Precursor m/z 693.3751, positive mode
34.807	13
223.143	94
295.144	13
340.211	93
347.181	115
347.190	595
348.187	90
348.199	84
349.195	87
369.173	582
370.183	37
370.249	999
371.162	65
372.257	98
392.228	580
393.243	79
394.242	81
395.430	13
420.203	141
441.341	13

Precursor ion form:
[2M+H]+
How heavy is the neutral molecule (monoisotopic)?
346.1827
Best-fit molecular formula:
C18H26N4OS
Determine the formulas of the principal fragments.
347.190 C18H27N4OS+
MS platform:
Bruker timsTOF Pro 2
CE:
20 eV
Collision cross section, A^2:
272.5
